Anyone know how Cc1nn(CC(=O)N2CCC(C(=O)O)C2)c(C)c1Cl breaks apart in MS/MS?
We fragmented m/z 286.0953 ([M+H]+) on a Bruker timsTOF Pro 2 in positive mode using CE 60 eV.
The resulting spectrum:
30-100% | 143.0380 / 80.0510 / 102.0113 / 116.0272
5-30% | 81.0583 / 77.0400 / 128.0714 / 107.0610
Collision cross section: 164.4
